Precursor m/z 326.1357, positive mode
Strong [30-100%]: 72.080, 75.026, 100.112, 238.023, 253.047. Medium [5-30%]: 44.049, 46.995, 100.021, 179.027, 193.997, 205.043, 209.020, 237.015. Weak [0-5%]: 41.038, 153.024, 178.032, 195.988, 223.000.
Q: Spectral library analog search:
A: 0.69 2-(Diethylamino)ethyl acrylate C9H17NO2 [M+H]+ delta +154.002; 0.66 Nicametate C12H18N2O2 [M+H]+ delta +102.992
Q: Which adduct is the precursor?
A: [M+H]+
Q: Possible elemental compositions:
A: C15H23N3OS2 (+0.5 ppm), C12H19ClF3N5 (+1.0 ppm), C12H24NO7P (-1.9 ppm), C14H19N3O6 (+3.2 ppm), C12H16FN7O3 (-4.4 ppm); 23 CHNOPSFCl formulas within 5 ppm
Q: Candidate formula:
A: C15H23N3OS2
Q: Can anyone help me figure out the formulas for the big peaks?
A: 253.047 C11H13N2OS2+, 238.023 C10H10N2OS2+, 205.043 C10H9N2OS+, 100.112 C6H14N+, 72.080 C4H10N+
Q: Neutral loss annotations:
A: C4H11N (diethylamine) to 253.047
Q: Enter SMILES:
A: CCN(CC)CCOc1nc(SC)nc2sc(C)c(C)c12
Q: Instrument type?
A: Orbitrap ID-X
Q: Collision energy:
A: NCE 60%
